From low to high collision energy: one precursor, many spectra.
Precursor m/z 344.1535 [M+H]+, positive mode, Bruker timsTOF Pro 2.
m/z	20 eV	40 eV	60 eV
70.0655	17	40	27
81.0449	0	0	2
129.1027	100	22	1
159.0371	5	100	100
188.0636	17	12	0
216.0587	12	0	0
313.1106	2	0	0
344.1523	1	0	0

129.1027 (C6H13N2O+) dominates at low energy and 159.0371 (C6H5F2N2O+) at high energy.
What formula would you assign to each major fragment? 216.0587 C8H8F2N3O2+; 188.0636 C7H8F2N3O+; 159.0371 C6H5F2N2O+; 129.1027 C6H13N2O+; 70.0655 C4H8N+
From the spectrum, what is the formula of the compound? C14H19F2N5O3
What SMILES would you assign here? CNC(=O)C1CCCN1C(=O)CNC(=O)c1cc(C(F)F)n(C)n1
